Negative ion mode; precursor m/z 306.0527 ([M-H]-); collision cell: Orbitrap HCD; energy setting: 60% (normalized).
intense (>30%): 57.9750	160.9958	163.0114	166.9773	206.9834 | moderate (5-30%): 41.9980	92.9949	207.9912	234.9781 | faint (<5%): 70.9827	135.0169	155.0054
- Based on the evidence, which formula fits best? C11H12F3N3O2S
- Fragment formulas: 57.9750 CNS-, 41.9980 CNO-
- Indicative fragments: 41.9980 = cyanate
- Compound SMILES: O=C(CSc1nc(=O)cc(C(F)(F)F)[nH]1)N1CCCC1
